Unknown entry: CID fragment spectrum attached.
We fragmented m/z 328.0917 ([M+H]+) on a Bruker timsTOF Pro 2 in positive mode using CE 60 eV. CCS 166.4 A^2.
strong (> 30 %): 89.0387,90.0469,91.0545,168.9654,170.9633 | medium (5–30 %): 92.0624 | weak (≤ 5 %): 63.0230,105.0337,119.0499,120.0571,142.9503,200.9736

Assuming [M+H]+, subtracting the adduct gives 328.0917 - 1.0073 = 327.0844 Da for the neutral.
The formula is C15H22BrNO2 (+3.2 ppm, RDBE 5).
The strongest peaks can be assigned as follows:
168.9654 C7H6Br+, loss of C8H17NO2
92.0624 C7H8+, loss of C8H15BrNO2
91.0545 C7H7+, loss of C8H16BrNO2; benzyl/tropylium
90.0469 C7H6+, loss of C8H17BrNO2
89.0387 C7H5+, loss of C8H18BrNO2
Observed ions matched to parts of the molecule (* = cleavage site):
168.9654 *Cc1cccc(Br)c1*
ID: COc1c(Br)cccc1CNC(C)C1CCOCC1  FORMULA: C15H22BrNO2
